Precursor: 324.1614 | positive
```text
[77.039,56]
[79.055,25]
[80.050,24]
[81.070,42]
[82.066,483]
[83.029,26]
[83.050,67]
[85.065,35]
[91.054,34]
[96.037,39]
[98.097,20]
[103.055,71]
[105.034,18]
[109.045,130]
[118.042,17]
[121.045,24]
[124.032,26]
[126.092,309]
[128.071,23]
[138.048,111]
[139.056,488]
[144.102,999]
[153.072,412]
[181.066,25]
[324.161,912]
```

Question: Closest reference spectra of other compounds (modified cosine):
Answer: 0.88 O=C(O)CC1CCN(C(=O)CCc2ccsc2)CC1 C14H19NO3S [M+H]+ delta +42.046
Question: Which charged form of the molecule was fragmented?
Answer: [M+H]+
Question: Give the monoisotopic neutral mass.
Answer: 323.1533
Question: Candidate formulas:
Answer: C14H23F2NO5 (-0.9 ppm), C12H26ClN5OS (-1.7 ppm), C17H22FNO4 (+2.6 ppm), C11H23FN5O3P (+5.8 ppm); 29 CHNOPSFCl formulas within 10 ppm
Question: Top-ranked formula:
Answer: C17H22FNO4
Question: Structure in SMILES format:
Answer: COc1cccc(CCC(=O)N2CCC(CC(=O)O)CC2)c1F
Question: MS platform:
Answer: Bruker timsTOF Pro 2
Question: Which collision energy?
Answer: 20/40/60 eV combined
Question: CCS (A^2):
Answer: 175.1
